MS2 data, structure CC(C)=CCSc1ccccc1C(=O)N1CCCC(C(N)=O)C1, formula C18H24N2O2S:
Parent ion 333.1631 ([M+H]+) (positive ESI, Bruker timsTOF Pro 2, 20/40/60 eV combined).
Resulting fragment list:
STRONG	265.1010 [C13H17N2O2S+], 137.0060 [C7H5OS+], 248.0743 [C13H14NO2S+], 112.0761 [C6H10NO+], 129.1026 [C6H13N2O+], 109.0110 [C6H5S+], 84.0809 [C5H10N+]
MEDIUM	163.0582 [C10H11S+], 69.0703 [C5H9+], 205.0684 [C12H13OS+], 135.0269 [C8H7S+], 163.0219 [C9H7OS+]
CCS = 177.8
